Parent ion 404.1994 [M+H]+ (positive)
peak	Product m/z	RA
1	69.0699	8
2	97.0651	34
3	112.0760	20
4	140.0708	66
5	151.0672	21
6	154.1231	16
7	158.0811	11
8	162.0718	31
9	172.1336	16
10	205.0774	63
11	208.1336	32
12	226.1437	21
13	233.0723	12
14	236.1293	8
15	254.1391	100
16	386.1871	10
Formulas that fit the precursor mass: C13H33N5O5S2 (-0.5 ppm), C21H26FN3O4 (+3.4 ppm), C16H35ClNO6P (+7.6 ppm); 95 CHNOPSFCl formulas within 10 ppm. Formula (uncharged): C21H26FN3O4. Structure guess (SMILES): Cc1cc(-c2noc(CCC(=O)N3CC(C)OC4(CCOCC4)C3)n2)ccc1F. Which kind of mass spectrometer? Bruker timsTOF Pro 2. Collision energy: 40 eV. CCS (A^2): 202.6.
